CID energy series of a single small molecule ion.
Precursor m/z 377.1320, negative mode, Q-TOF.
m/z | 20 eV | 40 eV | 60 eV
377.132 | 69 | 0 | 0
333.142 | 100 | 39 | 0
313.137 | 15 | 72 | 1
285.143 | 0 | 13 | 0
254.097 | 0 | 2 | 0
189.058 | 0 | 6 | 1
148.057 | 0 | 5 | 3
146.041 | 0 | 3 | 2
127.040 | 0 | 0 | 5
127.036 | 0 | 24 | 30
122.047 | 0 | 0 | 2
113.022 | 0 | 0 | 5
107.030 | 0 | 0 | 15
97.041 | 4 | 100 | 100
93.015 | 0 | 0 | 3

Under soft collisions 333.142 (C18H19F2N2O2-) leads; under hard collisions 97.041 (C4H5N2O-) leads.
1. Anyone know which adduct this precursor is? [M-H]-
2. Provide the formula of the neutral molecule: C19H20F2N2O4
3. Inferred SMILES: C12CCC(CC(O)(Cc3ccc(F)cc3F)C1)N2Cc1nc(C(=O)O)co1
